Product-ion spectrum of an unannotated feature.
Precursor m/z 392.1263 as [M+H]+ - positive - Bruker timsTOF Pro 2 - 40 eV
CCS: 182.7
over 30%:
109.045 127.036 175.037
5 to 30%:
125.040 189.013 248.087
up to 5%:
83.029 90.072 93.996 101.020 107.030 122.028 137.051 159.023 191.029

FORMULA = C16H20F3N3O3S
SMILES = CCN(C)S(=O)(=O)c1c(C)nn(Cc2cc(F)ccc2OC(F)F)c1C
NAME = 1-{[2-(difluoromethoxy)-5-fluorophenyl]methyl}-N-ethyl-N,3,5-trimethyl-1H-pyrazole-4-sulfonamide
